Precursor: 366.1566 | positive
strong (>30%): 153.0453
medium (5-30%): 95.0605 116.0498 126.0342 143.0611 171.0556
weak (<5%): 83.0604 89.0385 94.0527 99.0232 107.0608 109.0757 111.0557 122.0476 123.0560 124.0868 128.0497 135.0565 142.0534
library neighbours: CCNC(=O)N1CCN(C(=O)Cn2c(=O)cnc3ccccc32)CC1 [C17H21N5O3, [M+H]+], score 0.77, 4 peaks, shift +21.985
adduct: [M+H]+
candidate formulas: C18H27Cl2F2N (+1.3 ppm), C19H19N5O3 (+1.5 ppm), C15H24FNO8 (+2.0 ppm), C15H27NO7S (-4.1 ppm), C9H17F6N9 (-4.9 ppm); 72 CHNOPSFCl formulas within 10 ppm
formula: C19H19N5O3
fragments: 153.0453 C10H5N2+, 143.0611 C9H7N2+, 126.0342 C9H4N+, 116.0498 C8H6N+, 95.0605 C5H7N2+
rdbe: 13
smiles: CN1C(=O)COC(C(=O)N2CCc3c(C#N)cccc32)C1c1cnn(C)c1
instrument: Bruker timsTOF Pro 2
collision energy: 60 eV
ccs: 196.8
